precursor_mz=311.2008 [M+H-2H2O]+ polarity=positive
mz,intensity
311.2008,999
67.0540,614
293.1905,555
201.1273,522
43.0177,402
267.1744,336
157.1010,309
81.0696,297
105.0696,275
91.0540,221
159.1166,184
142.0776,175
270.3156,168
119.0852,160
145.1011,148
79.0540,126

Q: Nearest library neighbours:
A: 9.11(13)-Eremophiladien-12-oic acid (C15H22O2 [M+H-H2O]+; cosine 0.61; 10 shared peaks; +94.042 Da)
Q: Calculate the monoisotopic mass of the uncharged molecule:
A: 346.2144
Q: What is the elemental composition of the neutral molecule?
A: C21H30O4
Q: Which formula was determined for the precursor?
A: C21H27O2+
Q: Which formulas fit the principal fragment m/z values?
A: 293.1905 C21H25O+; 267.1744 C19H23O+; 201.1273 C14H17O+; 67.0540 C5H7+; 43.0177 C2H3O+
Q: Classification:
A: Steroids and steroid derivatives / Oxosteroids
Q: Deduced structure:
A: C12C(O)CC3(C)C(C(C)=O)=CCC3C1CC=C1CC(O)CC(O)C12C
Q: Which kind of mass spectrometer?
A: Orbitrap ID-X
Q: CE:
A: NCE 20/30/60 merged
